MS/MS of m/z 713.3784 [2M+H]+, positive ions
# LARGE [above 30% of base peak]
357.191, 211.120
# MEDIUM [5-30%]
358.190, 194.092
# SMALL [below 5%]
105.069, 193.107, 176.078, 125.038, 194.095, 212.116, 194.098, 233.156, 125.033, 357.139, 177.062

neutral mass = 356.1848
formula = C19H24N4O3
precursor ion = C38H49N8O6+
fragments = 357.191 C19H25N4O3+, 211.120 C9H15N4O2+, 194.092 C9H12N3O2+
smiles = CC(CC(=O)NC1CC(NC(=O)c2cc(O)n(C)n2)C1)c1ccccc1
instrument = Bruker timsTOF Pro 2
collision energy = stepped 20/40/60 eV
ccs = 264.4
